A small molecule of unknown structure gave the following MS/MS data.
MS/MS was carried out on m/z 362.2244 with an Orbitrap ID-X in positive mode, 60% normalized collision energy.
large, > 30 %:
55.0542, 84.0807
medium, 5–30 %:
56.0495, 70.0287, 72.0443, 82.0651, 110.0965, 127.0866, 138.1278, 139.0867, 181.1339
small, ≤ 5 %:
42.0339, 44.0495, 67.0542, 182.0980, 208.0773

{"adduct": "[M+H]+", "formula": "C20H28FN3O2", "smiles": "O=C(NC1CCN(CC2CC2)CC1)N1CCOC(c2cccc(F)c2)C1"}
